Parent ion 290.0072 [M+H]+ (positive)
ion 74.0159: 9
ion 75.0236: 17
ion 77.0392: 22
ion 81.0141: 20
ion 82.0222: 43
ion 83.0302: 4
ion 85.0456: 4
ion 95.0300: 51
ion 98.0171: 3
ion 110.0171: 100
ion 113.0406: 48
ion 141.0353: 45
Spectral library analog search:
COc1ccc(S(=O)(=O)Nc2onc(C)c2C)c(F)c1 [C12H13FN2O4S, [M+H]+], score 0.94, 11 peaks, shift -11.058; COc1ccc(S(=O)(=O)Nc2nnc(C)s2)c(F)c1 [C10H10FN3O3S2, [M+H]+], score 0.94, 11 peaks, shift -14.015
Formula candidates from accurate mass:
C9H8FN3O3S2 (+2.8 ppm), C14H5F2NO2S (-3.4 ppm), C9H8F5NS2 (-6.6 ppm); 49 CHNOPSFCl formulas within 10 ppm
So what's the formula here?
C9H8FN3O3S2
Substructures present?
methoxy, sulfonamide, benzene ring, aryl fluoride
Best-matching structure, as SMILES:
Fc1cc(OC)ccc1S(=O)(=O)Nc1nncs1
Which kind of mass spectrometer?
Bruker timsTOF Pro 2
Energy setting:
60 eV
